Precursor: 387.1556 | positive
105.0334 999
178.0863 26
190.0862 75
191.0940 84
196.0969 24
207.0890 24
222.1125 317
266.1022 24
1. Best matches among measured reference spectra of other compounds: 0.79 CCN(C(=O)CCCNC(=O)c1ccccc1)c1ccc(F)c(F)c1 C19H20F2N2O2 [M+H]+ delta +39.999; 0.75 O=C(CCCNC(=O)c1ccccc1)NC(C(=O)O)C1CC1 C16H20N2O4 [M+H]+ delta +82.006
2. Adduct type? [M+H]+
3. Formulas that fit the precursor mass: C16H18F4N6O (+1.3 ppm), C20H22N2O6 (+1.4 ppm), C18H27O7P (-2.9 ppm); 56 CHNOPSFCl formulas within 5 ppm
4. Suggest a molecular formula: C20H22N2O6
5. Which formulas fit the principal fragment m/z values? 222.1125 C12H16NO3+, 191.0940 C11H13NO2+, 105.0334 C7H5O+
6. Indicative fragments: 105.0334 = benzoyl
7. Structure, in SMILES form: COc1cc(N2CC(CNC(=O)c3ccccc3)OC2=O)cc(OC)c1OC
8. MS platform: Orbitrap ID-X
9. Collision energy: 30% (normalized)
